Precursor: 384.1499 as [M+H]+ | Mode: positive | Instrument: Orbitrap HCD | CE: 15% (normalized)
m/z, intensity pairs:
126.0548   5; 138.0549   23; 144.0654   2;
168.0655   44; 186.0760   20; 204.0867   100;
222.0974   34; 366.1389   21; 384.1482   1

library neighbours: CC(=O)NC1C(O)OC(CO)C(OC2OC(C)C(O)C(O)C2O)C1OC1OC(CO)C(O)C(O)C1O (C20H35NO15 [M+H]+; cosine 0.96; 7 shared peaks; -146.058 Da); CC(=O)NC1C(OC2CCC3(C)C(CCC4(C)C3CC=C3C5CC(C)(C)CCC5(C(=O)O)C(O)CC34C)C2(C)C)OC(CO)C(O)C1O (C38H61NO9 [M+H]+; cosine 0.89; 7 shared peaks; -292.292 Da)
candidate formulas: C14H25NO11 (-0.4 ppm), C13H20F3N5O5 (+2.5 ppm), C11H22F5N5O2S (+3.1 ppm); 48 CHNOPSFCl formulas within 5 ppm
formula: C14H25NO11
fragments: 222.0974 C8H16NO6+; 204.0867 C8H14NO5+; 168.0655 C8H10NO3+
diagnostic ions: 204.0867 = HexNAc oxonium
class: Organooxygen compounds
smiles: OC1C(NC(C)=O)C(O)OC(CO)C1OC1OC(CO)C(O)C(O)C1O
name: N-acetyllactosamine
